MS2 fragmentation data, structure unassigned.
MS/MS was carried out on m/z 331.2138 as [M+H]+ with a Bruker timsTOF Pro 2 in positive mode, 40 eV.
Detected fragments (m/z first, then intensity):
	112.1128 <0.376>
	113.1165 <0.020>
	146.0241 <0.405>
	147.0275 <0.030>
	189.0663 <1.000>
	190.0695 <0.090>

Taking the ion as [M+H]+, the neutral mass is 331.2138 - 1.0073 = 330.2065 Da.
Mass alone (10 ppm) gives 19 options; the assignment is C18H26N4O2, error +2.9 ppm, RDBE 8.
Breaking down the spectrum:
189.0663 C10H9N2O2+, loss of C8H18N2
112.1128 C7H14N+, loss of C11H13N3O2
ID: CN(CC1CCCN(C)C1)c1nc2ccccc2c(=O)n1CCO  FORMULA: C18H26N4O2
